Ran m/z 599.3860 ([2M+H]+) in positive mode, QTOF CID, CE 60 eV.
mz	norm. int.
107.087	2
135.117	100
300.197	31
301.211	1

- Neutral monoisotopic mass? 299.1885
- Provide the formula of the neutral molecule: C19H25NO2
- Structure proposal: C1C2CC3CC1CC(NC(=O)Cc1ccccc1OC)(C2)C3
